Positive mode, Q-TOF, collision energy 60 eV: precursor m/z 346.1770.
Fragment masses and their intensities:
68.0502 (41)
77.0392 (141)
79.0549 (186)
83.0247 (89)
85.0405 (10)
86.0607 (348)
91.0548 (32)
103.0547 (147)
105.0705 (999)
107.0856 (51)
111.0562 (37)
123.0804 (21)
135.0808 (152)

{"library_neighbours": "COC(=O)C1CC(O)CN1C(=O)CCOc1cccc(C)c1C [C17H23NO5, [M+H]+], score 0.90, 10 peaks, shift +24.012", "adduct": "[M+H]+", "formula": "C18H23N3O4", "smiles": "Cc1ccc(OCCC(=O)N2CC(O)CC2c2nc(C)no2)c(C)c1"}
